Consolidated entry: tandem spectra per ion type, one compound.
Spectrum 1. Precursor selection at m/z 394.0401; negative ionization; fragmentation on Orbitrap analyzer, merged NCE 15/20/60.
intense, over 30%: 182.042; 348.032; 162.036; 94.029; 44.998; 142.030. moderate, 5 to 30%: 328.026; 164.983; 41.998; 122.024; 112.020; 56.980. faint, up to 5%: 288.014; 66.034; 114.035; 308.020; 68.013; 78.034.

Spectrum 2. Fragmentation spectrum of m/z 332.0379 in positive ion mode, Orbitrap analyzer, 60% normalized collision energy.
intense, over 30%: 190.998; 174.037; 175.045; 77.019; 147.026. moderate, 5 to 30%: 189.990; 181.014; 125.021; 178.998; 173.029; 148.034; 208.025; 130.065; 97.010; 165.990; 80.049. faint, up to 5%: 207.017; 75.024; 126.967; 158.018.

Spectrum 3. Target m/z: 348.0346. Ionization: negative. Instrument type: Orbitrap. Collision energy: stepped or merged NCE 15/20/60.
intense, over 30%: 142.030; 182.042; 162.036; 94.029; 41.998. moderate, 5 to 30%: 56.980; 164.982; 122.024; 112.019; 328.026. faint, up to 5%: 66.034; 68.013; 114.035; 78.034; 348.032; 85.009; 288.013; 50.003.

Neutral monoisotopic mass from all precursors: 349.0419 from 394.0401 as [M+HCOO]-; 349.0412 from 332.0379 as [M+H-H2O]+; 349.0419 from 348.0346 as [M-H]-.
Q: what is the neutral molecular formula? C14H14F3NO2S2. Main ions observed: from the [M-H]- precursor, 41.998 CNO-. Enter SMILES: O=C(CCC(F)(F)F)NCC(O)c1ccc(-c2ccsc2)s1.
